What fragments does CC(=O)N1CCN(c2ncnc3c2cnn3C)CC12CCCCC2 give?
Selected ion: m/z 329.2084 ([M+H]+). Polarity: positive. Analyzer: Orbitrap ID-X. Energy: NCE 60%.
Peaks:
44.049 -> 26 C2H6N+; 67.054 -> 35 C5H7+; 70.065 -> 14 C4H8N+; 86.060 -> 69 C4H8NO+; 93.070 -> 8 C7H9+; 95.085 -> 43 C7H11+; 109.039 -> 100; 112.086 -> 7; 139.086 -> 9 C7H11N2O+; 150.077 -> 77 C6H8N5+; 162.077 -> 9 C7H8N5+; 163.086 -> 10; 176.093 -> 42 C8H10N5+; 178.097 -> 43; 178.134 -> 10; 244.156 -> 8 C13H18N5+
